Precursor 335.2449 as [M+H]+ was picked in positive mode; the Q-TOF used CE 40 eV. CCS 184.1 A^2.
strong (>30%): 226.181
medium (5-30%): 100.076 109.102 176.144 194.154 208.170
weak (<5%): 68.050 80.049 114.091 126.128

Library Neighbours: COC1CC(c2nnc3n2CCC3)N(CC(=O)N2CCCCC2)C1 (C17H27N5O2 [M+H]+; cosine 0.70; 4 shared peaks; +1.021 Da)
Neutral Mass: 334.2369
Formula: C18H30N4O2
Fragments: 226.181 C13H24NO2+, 208.170 C13H22NO+, 194.154 C12H20NO+, 176.144 C12H18N+, 100.076 C5H10NO+
Smiles: COC1CC(c2nnc3n2CCC3)N(CC2(O)CCC(C)CC2)C1
